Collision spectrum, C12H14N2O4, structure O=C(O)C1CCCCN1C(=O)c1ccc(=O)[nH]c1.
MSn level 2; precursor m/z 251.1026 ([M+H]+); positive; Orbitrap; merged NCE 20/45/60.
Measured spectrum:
strong (>30%): 84.0804 [C5H10N+] 122.0234 [C6H4NO2+] 130.0861 [C6H12NO2+] 251.1027 [C12H15N2O4+]
medium (5-30%): 56.0492 [C3H6N+] 70.0284 [C3H4NO+] 82.0648 [C5H8N+] 94.0283 [C5H4NO+] 112.0389 [C5H6NO2+] 124.0390 [C6H6NO2+] 128.0703 [C6H10NO2+] 134.0961 140.0339 [C6H6NO3+] 162.0912
weak (<5%): 54.0335 [C3H4N+] 55.0176 [C3H3O+] 55.0540 [C4H7+] 78.0334 [C5H4N+] 134.0596 205.0972 [C11H13N2O2+]
